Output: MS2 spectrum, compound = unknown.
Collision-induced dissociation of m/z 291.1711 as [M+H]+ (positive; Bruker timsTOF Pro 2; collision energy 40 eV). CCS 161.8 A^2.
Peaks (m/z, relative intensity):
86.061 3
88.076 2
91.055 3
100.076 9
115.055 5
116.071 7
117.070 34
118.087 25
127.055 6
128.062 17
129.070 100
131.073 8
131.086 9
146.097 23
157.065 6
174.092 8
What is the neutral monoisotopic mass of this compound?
290.1630
Composition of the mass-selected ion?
C16H23N2O3+
Formula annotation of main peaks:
146.097 C10H12N+; 129.070 C10H9+; 128.062 C10H8+; 118.087 C5H12NO2+; 117.070 C9H9+
What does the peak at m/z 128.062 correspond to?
C10H8+
Going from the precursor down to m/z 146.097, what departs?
C6H11NO3
Fingerprint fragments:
100.076 = methylene-morpholinium
Anyone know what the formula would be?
C16H22N2O3
double_bond_equivalents:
7
Structural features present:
amide, alcohol, secondary amine, benzene ring, morpholine
Predicted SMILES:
O=C(Cc1cccc2c1CCNC2)N1CCOC(CO)C1
